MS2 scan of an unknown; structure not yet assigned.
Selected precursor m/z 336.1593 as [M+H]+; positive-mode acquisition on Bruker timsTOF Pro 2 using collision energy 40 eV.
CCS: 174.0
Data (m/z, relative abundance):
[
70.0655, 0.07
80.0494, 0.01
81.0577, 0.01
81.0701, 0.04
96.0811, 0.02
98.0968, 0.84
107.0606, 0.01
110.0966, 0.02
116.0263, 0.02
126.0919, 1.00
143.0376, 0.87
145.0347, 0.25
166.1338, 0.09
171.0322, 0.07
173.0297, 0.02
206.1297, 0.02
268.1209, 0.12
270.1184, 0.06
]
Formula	C16H22ClN5O
Groups	amide; piperidine; pyrazole; aryl chloride
Smiles	C1CCCN(C(=O)Cn2nc(C)c(Cl)c2C)C1Cn1cccn1
